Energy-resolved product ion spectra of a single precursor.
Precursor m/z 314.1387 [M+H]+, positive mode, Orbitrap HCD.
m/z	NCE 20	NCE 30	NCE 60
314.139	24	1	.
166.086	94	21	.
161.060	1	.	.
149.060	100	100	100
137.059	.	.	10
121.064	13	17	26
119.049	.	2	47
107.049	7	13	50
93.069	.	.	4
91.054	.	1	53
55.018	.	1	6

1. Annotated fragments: 166.086 C9H12NO2+, 149.060 C9H9O2+, 137.059 C8H9O2+, 121.064 C8H9O+, 119.049 C8H7O+, 107.049 C7H7O+, 91.054 C7H7+
2. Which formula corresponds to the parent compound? C18H19NO4
3. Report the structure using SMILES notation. O=C(NCCc1ccc2c(c1)OCO2)c1ccccc1CCO
